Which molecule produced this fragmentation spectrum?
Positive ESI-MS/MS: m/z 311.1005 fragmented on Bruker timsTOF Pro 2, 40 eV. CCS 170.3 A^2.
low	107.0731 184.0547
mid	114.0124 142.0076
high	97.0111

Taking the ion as [M+H]+, the neutral mass is 311.1005 - 1.0073 = 310.0932 Da.
Q: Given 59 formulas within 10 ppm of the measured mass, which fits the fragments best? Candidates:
C15H13F3N2O2 +1.0 ppm, 100%
C8H13F3N8S -1.2 ppm, 100%
C13H18N4OS2 +3.3 ppm, 100%
Product-ion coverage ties C13H18N4OS2 with C15H13F3N2O2; formula assigned as C13H18N4OS2 (+3.3 ppm, RDBE 7).
Subformula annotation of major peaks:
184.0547 C7H10N3OS+, loss of C6H9NS
142.0076 C4H4N3OS+, loss of C9H15NS
114.0124 C3H4N3S+, loss of C10H15NOS
97.0111 C5H5S+, loss of C8H14N4OS
Spectrum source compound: CC(C)n1cnnc1SCC(=O)N(C)Cc1cccs1, C13H18N4OS2.
